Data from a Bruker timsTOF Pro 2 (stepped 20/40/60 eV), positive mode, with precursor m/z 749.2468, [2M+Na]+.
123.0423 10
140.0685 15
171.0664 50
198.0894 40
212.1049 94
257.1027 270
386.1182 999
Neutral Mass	363.1282
Formula	C19H19F2NO4
Precursor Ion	C38H38F4N2NaO8+
Fragments	212.1049 C12H15NNaO+, 198.0894 C11H13NNaO+
Name	4-[2-(3,4-difluorophenoxy)-2-phenylacetamido]-3-methylbutanoic acid
Smiles	CC(CNC(=O)C(Oc1ccc(F)c(F)c1)c1ccccc1)CC(=O)O
